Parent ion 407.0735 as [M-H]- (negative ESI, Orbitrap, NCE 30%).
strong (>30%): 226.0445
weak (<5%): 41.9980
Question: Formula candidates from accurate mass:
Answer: C21H17ClN4OS (-0.9 ppm), C18H15ClF2N4O3 (+1.7 ppm), C21H14ClFN4O2 (+4.5 ppm), C11H18ClN8O5P (-4.5 ppm); 122 CHNOPSFCl formulas within 5 ppm
Question: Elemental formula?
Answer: C21H17ClN4OS
Question: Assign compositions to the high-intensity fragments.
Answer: 226.0445 C12H8N3S-
Question: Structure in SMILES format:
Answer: Nc1c(C(=O)NCCc2ccc(Cl)cc2)sc2nc(-c3ccncc3)ccc12
